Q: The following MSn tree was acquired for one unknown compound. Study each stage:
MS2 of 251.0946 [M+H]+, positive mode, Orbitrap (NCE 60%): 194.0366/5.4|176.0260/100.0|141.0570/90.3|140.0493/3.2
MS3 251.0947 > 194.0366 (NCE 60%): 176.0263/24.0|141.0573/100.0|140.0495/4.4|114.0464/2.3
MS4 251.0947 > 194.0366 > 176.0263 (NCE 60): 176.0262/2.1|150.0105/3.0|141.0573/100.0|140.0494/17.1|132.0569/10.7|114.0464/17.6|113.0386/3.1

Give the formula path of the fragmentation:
C13H16ClN2O+ -(C3H7N)-> C10H9ClNO+ -(H2O)-> C10H7ClN+
1. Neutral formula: C13H15ClN2O
2. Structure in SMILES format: CC(O)CNCc1ccc(Cl)c2cccnc12
3. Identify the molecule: 1-{[(5-chloroquinolin-8-yl)methyl]amino}propan-2-ol
